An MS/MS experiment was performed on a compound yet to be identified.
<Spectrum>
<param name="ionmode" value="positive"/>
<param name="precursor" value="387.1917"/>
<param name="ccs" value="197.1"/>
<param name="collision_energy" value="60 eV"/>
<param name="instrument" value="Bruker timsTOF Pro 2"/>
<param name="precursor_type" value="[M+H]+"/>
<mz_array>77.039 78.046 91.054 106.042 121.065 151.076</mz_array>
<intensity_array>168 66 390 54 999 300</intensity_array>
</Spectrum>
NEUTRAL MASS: 386.1842
PRECURSOR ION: C21H27N2O5+
FRAGMENTS: 151.076 C9H11O2+, 121.065 C8H9O+, 106.042 C7H6O+, 91.054 C7H7+, 78.046 C6H6+, 77.039 C6H5+
DIAGNOSTIC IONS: 121.065 = methoxybenzyl; 91.054 = benzyl/tropylium; 77.039 = phenyl
FORMULA: C21H26N2O5
RDBE: 10
GROUPS: amide, methoxy, tertiary amine, benzene ring
SMILES: COc1ccc(CN(C)C(C)C(=O)Nc2ccc3c(c2)OCCO3)c(OC)c1
